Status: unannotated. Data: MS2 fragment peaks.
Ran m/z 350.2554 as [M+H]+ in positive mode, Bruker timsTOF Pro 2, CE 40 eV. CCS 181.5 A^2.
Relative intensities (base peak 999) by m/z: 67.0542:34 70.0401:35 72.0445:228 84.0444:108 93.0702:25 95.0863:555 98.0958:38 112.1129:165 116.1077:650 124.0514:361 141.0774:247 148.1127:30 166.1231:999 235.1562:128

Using [M+H]+, the arithmetic 350.2554 - 1.0073 gives 349.2481 Da for M.
10 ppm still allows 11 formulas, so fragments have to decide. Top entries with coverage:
C18H31N5O2 +1.0 ppm, 100%
C16H30F3N5 +8.0 ppm, 81%
C13H29F2N9 -9.4 ppm, 68%
m/z 116.1077 cannot arise from C16H30F3N5, but from C18H31N5O2 it is readily C6H14NO+.
Top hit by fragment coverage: C18H31N5O2 [+1.0 ppm, RDBE 6]
Sub-formulas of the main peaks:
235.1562 C12H19N4O+, loss of C6H13NO
166.1231 C10H16NO+, loss of C8H16N4O
141.0774 C5H9N4O+, loss of C13H23NO
124.0514 C5H6N3O+, loss of C13H26N2O
116.1077 C6H14NO+, loss of C12H18N4O
112.1129 C7H14N+, loss of C11H18N4O2
95.0863 C7H11+, loss of C11H21N5O2
84.0444 C4H6NO+, loss of C14H26N4O
72.0445 C3H6NO+, loss of C15H26N4O
These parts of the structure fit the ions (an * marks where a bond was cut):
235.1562 *C1(CNC(=O)CCn2cncn2)CCCCC1
166.1231 *CCC(=O)NCC1(*)CCCCC1
141.0774 *NC(=O)CCn1cncn1
124.0514 *C(=O)CCn1cncn1
Output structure CC1(C)CN(C2(CNC(=O)CCn3cncn3)CCCCC2)CCO1, formula C18H31N5O2.
